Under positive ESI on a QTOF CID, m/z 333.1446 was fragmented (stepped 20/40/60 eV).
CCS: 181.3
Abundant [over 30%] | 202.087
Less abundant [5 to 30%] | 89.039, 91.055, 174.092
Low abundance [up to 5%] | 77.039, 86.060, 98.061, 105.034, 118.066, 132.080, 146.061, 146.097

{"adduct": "[M+H]+", "neutral_mass": "332.1372", "precursor_ion": "C17H21N2O5+", "fragments": "202.087 C12H12NO2+; 174.092 C11H12NO+; 89.039 C7H5+", "diagnostic_ions": "105.034 = benzoyl, 91.055 = benzyl/tropylium", "formula": "C17H20N2O5", "rdbe": "9", "groups": "carboxylic acid, amide, lactam, benzene ring, morpholine", "smiles": "C1(C(=O)O)COCCN1C(=O)c1ccc(CN2CCCC2=O)cc1"}
